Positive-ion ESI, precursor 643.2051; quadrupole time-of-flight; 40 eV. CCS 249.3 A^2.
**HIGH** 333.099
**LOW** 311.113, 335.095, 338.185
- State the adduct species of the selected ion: [2M+Na]+
- Empirical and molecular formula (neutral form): C15H19ClN2O3
- Rings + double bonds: 7
